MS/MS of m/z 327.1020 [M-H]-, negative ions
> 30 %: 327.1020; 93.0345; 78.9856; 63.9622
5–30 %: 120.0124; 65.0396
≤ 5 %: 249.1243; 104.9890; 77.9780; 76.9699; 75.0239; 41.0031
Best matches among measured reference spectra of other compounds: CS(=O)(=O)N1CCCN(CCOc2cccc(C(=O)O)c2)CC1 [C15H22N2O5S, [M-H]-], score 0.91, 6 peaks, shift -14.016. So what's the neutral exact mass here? 328.1093. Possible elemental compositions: C14H20N2O5S (0.0 ppm), C22H16O3 (-2.0 ppm), C9H21ClN6O3S (+2.6 ppm), C11H21FN2O6S (-3.5 ppm), C9H15F3N6O4 (-4.3 ppm); 32 CHNOPSFCl formulas within 5 ppm. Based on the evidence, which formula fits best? C14H20N2O5S. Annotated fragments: 120.0124 C3H6NO2S-; 93.0345 C6H5O-; 78.9856 CH3O2S-; 65.0396 C5H5-; 63.9622 O2S-. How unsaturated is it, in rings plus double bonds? 6. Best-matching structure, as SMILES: c1c(OCCN2CCN(S(C)(=O)=O)CC2)cccc1C(=O)O. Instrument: Orbitrap ID-X, MSn scans merged into one pseudo-MS2. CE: merged NCE 20/40/45/60.
